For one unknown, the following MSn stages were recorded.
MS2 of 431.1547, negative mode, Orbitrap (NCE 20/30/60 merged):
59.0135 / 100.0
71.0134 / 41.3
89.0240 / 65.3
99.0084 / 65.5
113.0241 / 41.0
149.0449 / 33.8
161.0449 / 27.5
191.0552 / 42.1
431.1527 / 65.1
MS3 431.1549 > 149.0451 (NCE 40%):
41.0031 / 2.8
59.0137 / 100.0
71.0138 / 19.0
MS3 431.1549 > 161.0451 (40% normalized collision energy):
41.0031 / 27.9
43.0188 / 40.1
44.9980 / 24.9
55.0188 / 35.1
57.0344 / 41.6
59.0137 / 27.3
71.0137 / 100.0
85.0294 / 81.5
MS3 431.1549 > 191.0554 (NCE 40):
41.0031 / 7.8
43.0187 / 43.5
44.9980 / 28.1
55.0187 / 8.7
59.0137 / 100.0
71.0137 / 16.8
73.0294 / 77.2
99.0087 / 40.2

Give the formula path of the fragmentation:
C19H27O11- -(C14H18O6)-> C5H9O5-
C19H27O11- -(C13H18O6)-> C6H9O5-
C19H27O11- -(C12H16O5)-> C7H11O6-
Name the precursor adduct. [M-H]-
Suggest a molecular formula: C19H28O11
Any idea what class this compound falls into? Carbohydrates and carbohydrate conjugates
Candidate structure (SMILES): c1cc(CCOC2OC(CO)C(O)C(O)C2OC2OCC(O)(CO)C2O)ccc1O
Compound: Darendoside A
Top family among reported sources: Lamiaceae
